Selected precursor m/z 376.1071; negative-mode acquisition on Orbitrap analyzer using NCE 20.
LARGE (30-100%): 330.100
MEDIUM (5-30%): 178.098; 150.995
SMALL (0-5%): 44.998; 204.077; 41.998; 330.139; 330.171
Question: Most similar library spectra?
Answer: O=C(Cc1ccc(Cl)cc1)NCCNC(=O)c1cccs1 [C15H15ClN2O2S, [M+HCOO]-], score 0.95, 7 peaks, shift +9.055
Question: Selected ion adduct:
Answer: [M+HCOO]-
Question: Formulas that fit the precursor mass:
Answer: C17H18ClN3O2 (+0.4 ppm), C9H22ClN5O4S (+2.4 ppm), C13H19FN3O4P (-2.5 ppm), C15H17N5O2S (-4.2 ppm), C13H11F2N9 (-5.0 ppm); 26 CHNOPSFCl formulas within 5 ppm
Question: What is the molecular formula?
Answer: C17H18ClN3O2
Question: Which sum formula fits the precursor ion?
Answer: C18H19ClN3O4-
Question: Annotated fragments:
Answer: 330.100 C17H17ClN3O2-
Question: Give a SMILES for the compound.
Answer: c1(Cl)ccc(CC(=O)NCCNC(=O)c2ccc(C)nc2)cc1
